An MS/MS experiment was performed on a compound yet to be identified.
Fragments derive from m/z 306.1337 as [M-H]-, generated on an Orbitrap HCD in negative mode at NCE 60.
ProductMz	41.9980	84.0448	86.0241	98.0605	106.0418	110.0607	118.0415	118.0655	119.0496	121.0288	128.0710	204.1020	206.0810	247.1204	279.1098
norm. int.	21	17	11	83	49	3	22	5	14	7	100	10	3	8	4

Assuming [M-H]-, subtracting the adduct gives 306.1337 + 1.0073 = 307.1410 Da for the neutral.
Filtering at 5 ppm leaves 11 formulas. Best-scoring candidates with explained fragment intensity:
C10H22N5O4P +0.1 ppm, 99%
C9H18FN7O4 +1.8 ppm, 97%
C14H23F2NO2S -2.5 ppm, 95%
C16H21NO5 -3.2 ppm, 100%
Result: C16H21NO5 (-3.2 ppm, RDBE 7). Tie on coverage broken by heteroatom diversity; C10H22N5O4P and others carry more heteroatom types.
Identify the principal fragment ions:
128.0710 C6H10NO2-, loss of C10H10O3
118.0415 C8H6O-, loss of C8H14NO4
106.0418 C7H6O-, loss of C9H14NO4
98.0605 C5H8NO-, loss of C11H12O4
41.9980 CNO-, loss of C15H20O4; cyanate
Which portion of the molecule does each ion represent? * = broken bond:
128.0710 *NC(=O)C1(C)CCCO1
118.0415 *Cc1ccc(*)cc1OC
106.0418 *c1ccc(*)c(OC)c1
Structure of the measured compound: 3-methoxy-4-{2-[(2-methyloxolan-2-yl)formamido]ethyl}benzoic acid, C16H21NO5, COc1cc(C(=O)O)ccc1CCNC(=O)C1(C)CCCO1.
Be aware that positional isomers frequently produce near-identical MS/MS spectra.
